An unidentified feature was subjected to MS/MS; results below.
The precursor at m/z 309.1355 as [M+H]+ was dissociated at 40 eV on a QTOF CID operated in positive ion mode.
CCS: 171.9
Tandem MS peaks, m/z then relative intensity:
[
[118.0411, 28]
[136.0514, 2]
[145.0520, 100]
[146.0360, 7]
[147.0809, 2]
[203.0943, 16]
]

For [M+H]+ the neutral molecule weighs 309.1355 - 1.0073 = 308.1282.
Elemental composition C17H16N4O2 (+2.9 ppm, RDBE 12), picked from 35 formulas within 10 ppm.
How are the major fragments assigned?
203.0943 C10H11N4O+, loss of C7H6O
146.0360 C7H4N3O+, loss of C10H13NO
145.0520 C7H5N4+, loss of C10H12O2
118.0411 C6H4N3+, loss of C11H13NO2
Portions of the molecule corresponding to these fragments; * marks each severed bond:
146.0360 *C(=O)c1ccc2nc[nH]c2n1
118.0411 *c1ccc2nc[nH]c2n1
The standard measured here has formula C17H16N4O2 and structure CC1COc2ccccc2CN1C(=O)c1ccc2nc[nH]c2n1.
Alternative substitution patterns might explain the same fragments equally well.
